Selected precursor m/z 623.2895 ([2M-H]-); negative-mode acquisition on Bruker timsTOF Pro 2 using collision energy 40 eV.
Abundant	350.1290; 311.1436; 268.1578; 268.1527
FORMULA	C18H20N2O3
